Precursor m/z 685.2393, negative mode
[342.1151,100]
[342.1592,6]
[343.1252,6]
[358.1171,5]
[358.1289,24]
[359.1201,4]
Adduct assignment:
[2M-H]-
Determine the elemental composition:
C19H18FNO4
Which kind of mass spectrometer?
Bruker timsTOF Pro 2
Which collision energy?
20 eV
